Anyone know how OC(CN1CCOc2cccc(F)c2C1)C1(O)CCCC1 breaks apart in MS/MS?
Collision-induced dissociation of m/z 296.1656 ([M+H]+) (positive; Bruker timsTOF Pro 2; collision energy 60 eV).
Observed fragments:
77.039:0.30|79.055:0.15 [C6H7+]|81.070:0.11 [C6H9+]|91.055:0.17|97.045:0.10 [C6H6F+]|
103.054:0.18 [C8H7+]|109.045:0.22 [C7H6F+]|123.061:1.00 [C8H8F+]|125.040:0.15 [C7H6FO+]|151.056:0.12 [C9H8FO+]|
153.072:0.07 [C9H10FO+]|180.082:0.16 [C10H11FNO+]
